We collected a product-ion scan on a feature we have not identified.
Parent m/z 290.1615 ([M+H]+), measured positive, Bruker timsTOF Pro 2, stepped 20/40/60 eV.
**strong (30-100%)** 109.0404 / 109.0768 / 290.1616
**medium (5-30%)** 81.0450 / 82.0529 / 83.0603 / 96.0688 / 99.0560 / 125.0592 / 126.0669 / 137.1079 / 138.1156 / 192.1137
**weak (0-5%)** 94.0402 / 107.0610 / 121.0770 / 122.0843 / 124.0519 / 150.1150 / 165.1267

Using [M+H]+, the arithmetic 290.1615 - 1.0073 gives 289.1542 Da for M.
10 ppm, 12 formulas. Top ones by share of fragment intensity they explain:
C14H19N5O2 +1.2 ppm, 100%
C11H20FN5O3 -2.7 ppm, 92%
C9H20ClN9 +4.2 ppm, 92%
Since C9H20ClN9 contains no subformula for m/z 126.0669, and C14H19N5O2 yields C5H8N3O+, the latter is preferred.
The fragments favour C14H19N5O2 (+1.2 ppm; RDBE 8).
Here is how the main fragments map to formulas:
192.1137 C10H14N3O+, loss of C4H6N2O
138.1156 C8H14N2+, loss of C6H6N3O2
126.0669 C5H8N3O+, loss of C9H12N2O
109.0768 C6H9N2+, loss of C8H11N3O2
109.0404 C5H5N2O+, loss of C9H15N3O
96.0688 C5H8N2+, loss of C9H12N3O2
83.0603 C4H7N2+, loss of C10H13N3O2
82.0529 C4H6N2+, loss of C10H14N3O2
81.0450 C4H5N2+, loss of C10H15N3O2
Give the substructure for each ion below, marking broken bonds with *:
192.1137 *C1CCCC1NC(=O)c1cncn1C
126.0669 *NC(=O)c1cncn1C
109.0404 *C(=O)c1cncn1C
Here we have 1-methyl-N-[(1S,2R)-2-[(1-methyl-1H-pyrazol-4-yl)oxy]cyclopentyl]-1H-imidazole-5-carboxamide, C14H19N5O2, whose SMILES is Cn1cc(OC2CCCC2NC(=O)c2cncn2C)cn1.
